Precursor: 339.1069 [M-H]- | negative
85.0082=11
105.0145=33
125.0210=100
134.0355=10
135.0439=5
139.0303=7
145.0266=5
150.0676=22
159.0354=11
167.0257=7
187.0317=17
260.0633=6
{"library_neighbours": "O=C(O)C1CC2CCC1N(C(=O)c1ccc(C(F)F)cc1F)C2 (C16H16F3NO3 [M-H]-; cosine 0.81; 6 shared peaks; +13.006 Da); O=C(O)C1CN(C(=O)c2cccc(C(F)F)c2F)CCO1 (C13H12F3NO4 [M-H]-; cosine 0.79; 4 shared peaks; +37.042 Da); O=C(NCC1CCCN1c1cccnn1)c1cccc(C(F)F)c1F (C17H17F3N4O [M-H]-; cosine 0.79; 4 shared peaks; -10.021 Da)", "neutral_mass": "340.1147", "formula": "C15H15F3N4O2", "fragments": "150.0676 C7H8N3O-, 125.0210 C7H3F2-, 105.0145 C7H2F-", "smiles": "CC(C)c1n[nH]c(C(N)=O)c1NC(=O)c1cccc(C(F)F)c1F", "instrument": "Bruker timsTOF Pro 2", "collision_energy": "60 eV", "ccs": "175.5"}
